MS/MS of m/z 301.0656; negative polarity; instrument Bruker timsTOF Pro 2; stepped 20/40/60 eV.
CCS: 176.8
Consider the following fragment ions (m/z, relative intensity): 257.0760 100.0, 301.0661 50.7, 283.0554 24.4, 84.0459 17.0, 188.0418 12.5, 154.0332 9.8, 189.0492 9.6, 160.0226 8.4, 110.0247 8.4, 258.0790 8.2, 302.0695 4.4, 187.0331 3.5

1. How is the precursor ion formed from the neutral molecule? [M-H]-
2. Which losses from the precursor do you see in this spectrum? H2O (water) to 283.0554; CO2 (carbon dioxide) to 257.0760
3. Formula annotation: C15H14N2O3S
4. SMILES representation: O=C(O)C1CC1C(=O)NCc1csc(-c2ccccc2)n1
5. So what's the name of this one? 2-{[(2-phenyl-1,3-thiazol-4-yl)methyl]carbamoyl}cyclopropane-1-carboxylic acid
